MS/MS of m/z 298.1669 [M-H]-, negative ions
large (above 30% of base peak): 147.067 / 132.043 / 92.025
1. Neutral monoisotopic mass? 299.1746
2. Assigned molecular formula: C16H21N5O
3. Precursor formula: C16H20N5O-
4. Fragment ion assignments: 147.067 C7H7N4-, 132.043 C6H4N4-, 92.025 C4H2N3-
5. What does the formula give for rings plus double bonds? 9
6. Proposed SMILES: Cn1ccc(-c2[nH]ncc2C(=O)NC2CC23CCCCC3)n1
7. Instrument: Orbitrap ID-X
8. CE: 60% (normalized)
